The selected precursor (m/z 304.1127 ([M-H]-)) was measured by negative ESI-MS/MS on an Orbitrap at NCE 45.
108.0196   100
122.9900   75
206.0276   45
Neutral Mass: 305.1198
Formula: C15H19N3O2S
Fragments: 108.0196 C4H2N3O-
Smiles: O=C(Cc1ccsc1)Nc1cnn(CC2CCCCO2)c1
